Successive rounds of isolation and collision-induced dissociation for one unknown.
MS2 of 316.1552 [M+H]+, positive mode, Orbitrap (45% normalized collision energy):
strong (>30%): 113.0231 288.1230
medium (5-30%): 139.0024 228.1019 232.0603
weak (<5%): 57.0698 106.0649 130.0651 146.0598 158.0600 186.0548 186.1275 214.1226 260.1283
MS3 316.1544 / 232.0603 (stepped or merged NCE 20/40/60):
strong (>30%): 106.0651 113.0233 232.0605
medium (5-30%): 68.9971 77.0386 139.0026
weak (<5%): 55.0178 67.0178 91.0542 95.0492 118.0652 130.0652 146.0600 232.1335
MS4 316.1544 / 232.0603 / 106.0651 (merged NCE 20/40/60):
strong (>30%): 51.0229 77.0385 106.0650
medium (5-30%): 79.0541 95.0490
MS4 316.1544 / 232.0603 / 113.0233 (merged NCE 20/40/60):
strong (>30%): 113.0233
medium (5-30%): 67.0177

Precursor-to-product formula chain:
C18H22NO4+, minus C6H12 gives C12H10NO4+, minus C5H2O4 gives C7H8N+
C18H22NO4+, minus C6H12 gives C12H10NO4+, minus C7H5NO gives C5H5O3+
Determine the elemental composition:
C18H21NO4
Identify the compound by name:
N-(4-butylphenyl)-5-ethoxy-4-oxo-4H-pyran-2-carboxamide
SMILES:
CCCCc1ccc(NC(=O)c2cc(=O)c(OCC)co2)cc1
